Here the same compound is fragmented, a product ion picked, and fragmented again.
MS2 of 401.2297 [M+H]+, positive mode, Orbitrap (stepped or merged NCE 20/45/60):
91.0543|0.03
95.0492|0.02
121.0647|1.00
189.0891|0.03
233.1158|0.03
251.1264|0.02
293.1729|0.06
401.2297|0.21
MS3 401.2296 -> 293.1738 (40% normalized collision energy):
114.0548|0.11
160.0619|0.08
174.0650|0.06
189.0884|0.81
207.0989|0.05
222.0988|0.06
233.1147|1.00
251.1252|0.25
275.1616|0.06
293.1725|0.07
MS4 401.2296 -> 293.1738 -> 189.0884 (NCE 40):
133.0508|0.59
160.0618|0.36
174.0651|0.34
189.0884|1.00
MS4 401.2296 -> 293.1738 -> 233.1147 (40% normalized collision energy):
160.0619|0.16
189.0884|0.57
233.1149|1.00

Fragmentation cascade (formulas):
C20H29N6O3+ -(C7H8O)-> C13H21N6O2+ -(C5H12O2)-> C8H9N6+
C20H29N6O3+ -(C7H8O)-> C13H21N6O2+ -(C3H8O)-> C10H13N6O+
Molecular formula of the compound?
C20H28N6O3
Best-matching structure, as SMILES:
COc1ccc(CNc2nc(N(CCO)CCO)nc3c2ncn3C(C)C)cc1
